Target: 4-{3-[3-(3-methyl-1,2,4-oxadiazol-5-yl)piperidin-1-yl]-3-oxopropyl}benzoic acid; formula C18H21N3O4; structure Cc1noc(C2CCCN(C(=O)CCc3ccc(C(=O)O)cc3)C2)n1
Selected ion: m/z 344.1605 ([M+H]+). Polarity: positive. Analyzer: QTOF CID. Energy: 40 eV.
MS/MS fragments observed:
质荷比 | 相对强度 | 归属
:--- | :--- | :---
77.040 | 3 | C6H5+
79.056 | 3 | C6H7+
82.066 | 8 | C5H8N+
84.082 | 15 | C5H10N+
103.055 | 11 | C8H7+
105.071 | 29 | C8H9+
107.050 | 3 | C7H7O+
112.077 | 7 | C6H10NO+
125.072 | 5 | C6H9N2O+
131.050 | 71 | C9H7O+
135.045 | 11 | C8H7O2+
139.088 | 100 | C7H11N2O+
149.061 | 46 | C9H9O2+
151.087 | 6 | C8H11N2O+
159.046 | 3 | C10H7O2+
168.114 | 93 | C8H14N3O+
326.151 | 12 | C18H20N3O3+
CCS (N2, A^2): 173.4
